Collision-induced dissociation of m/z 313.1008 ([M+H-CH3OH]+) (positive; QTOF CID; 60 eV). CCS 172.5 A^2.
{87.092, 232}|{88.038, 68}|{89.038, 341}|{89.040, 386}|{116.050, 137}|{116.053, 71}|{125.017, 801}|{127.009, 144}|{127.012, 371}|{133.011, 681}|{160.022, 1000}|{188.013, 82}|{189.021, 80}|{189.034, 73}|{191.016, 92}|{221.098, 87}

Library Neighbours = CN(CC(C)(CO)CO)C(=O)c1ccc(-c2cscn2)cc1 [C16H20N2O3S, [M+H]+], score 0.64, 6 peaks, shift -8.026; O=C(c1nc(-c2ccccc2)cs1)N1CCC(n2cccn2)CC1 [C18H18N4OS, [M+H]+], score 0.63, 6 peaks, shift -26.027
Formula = C18H20N2O3S
Precursor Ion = C17H17N2O2S+
Fragments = 160.022 C9H6NS+, 116.050 C8H6N+, 89.038 C7H5+
Smiles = COC(=O)CC1CCCCN1C(=O)c1ccc(-c2cscn2)cc1
Name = methyl 2-{1-[4-(1,3-thiazol-4-yl)benzoyl]piperidin-2-yl}acetate
